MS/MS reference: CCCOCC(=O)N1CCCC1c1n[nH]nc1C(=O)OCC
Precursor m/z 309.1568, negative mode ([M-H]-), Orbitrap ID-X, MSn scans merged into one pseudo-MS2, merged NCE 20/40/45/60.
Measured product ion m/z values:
>30%: m/z 180.078 209.104 309.157 41.998 113.036 109.077 74.025 80.051
5-30%: m/z 43.019 65.998 134.036 108.057
